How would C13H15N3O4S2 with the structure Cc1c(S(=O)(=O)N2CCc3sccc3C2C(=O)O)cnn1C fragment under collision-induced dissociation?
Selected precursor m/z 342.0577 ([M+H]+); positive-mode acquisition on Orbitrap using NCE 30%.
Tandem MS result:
mz 56.050 | intensity 3 | label C3H6N+ / mz 97.076 | intensity 7 | label C5H9N2+ / mz 138.037 | intensity 61 | label C7H8NS+ / mz 159.022 | intensity 100 | label C5H7N2O2S+ / mz 161.038 | intensity 4 | label C5H9N2O2S+ / mz 188.049 | intensity 14 | label C6H10N3O2S+ / mz 217.994 | intensity 4 | label C7H8NO3S2+ / mz 296.053 | intensity 27 | label C12H14N3O2S2+
